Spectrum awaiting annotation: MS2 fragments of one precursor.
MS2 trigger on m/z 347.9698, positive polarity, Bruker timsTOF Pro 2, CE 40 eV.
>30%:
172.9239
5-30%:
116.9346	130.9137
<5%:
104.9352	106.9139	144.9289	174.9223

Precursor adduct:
[M+H]+
Provide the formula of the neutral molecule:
C15H10BrNO2S
So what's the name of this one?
2-bromo-N-[2-(thiophen-2-yl)phenyl]furan-3-carboxamide
Inferred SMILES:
O=C(Nc1ccccc1-c1cccs1)c1ccoc1Br
